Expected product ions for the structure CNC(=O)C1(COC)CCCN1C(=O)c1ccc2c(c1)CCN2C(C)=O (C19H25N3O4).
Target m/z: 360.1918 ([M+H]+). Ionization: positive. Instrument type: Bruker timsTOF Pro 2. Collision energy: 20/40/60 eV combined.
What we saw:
S > 30 %: 146.061 188.071. M 5–30 %: 118.065 301.156 329.151. W ≤ 5 %: 189.069 328.170 330.149.
